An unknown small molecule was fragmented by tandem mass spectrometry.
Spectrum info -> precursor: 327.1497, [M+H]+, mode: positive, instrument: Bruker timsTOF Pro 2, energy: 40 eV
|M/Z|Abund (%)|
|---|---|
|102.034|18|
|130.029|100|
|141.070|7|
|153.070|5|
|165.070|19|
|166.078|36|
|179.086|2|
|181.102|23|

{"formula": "C22H18N2O", "smiles": "N#Cc1cccc(C(=O)N2CCCC2c2cccc3ccccc23)c1"}
